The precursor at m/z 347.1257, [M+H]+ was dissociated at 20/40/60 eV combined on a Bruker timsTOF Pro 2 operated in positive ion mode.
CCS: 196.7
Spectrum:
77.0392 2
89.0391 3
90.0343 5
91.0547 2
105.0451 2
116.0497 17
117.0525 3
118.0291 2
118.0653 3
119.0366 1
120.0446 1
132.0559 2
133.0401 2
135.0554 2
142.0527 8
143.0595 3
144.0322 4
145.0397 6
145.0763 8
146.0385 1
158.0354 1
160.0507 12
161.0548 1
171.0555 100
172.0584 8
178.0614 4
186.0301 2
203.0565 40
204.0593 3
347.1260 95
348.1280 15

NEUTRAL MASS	346.1178
PRECURSOR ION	C18H15N6O2+
FRAGMENTS	203.0565 C9H7N4O2+, 171.0555 C10H7N2O+, 160.0507 C8H6N3O+, 145.0763 C9H9N2+, 145.0397 C8H5N2O+, 142.0527 C9H6N2+, 90.0343 C6H4N+
FORMULA	C18H14N6O2
RDBE	15
GROUPS	amide, benzene ring, pyrazole
SMILES	O=C(Nc1ccc(-c2n[nH]c(=O)[nH]2)cc1)c1ccn(-c2ccccc2)n1
